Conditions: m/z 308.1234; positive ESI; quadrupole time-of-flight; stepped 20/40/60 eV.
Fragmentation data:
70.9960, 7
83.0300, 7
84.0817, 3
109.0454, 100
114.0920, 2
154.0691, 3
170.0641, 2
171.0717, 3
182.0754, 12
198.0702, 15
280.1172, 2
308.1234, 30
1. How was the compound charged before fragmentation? [M+H]+
2. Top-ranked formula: C15H18FN3OS
3. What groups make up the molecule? tertiary amine; benzene ring; piperidine; aryl fluoride
4. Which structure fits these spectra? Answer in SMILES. Fc1ccc(COC2CCN(Cc3csnn3)CC2)cc1
